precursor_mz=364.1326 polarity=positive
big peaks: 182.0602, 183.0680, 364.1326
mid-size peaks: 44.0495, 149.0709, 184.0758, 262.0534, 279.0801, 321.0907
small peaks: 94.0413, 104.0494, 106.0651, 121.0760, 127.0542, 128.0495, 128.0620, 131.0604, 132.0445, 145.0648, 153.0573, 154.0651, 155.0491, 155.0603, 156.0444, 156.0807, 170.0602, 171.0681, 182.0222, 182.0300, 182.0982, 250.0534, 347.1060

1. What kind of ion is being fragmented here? [M+H]+
2. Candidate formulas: C17H21N3O4S (+0.1 ppm), C17H18F5NO2 (-1.2 ppm), C18H22NO5P (+4.9 ppm); 51 CHNOPSFCl formulas within 5 ppm
3. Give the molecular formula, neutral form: C17H21N3O4S
4. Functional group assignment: amide, sulfone, primary amine, benzene ring, pyridine
5. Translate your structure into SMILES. CC(N)CC(=O)NCc1cccnc1Oc1cccc(S(C)(=O)=O)c1
6. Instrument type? Orbitrap ID-X, MSn scans merged into one pseudo-MS2
7. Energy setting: merged NCE 15/20/30/40/60
